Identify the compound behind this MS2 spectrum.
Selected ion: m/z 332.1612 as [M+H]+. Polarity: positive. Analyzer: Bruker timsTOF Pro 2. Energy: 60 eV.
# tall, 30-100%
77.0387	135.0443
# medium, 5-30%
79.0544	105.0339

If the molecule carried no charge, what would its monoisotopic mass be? 331.1532
Composition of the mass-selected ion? C17H22N3O4+
Annotate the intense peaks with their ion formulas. 135.0443 C8H7O2+, 105.0339 C7H5O+, 77.0387 C6H5+
Write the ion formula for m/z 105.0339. C7H5O+
Precursor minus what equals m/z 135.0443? C9H15N3O2
List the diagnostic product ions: 77.0387 = phenyl
Formula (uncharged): C17H21N3O4
Index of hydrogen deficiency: 9
Anyone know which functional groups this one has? secondary amine, benzene ring
Elucidated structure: Cc1noc(C(NCc2cccc3c2OCO3)C2CCOCC2)n1
